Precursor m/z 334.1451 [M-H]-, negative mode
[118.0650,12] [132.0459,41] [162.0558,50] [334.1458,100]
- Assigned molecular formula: C21H21NO3
- What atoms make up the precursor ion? C21H20NO3-
- Can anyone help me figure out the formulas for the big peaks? 162.0558 C9H8NO2-, 132.0459 C8H6NO-, 118.0650 C8H8N-
- RDB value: 12
- Molecular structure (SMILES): o1c(C(=O)Nc2cc(CO)ccc2C)ccc1-c1ccc(CC)cc1
- Which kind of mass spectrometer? Bruker timsTOF Pro 2
- CE: 20 eV
- Collision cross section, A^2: 194.4
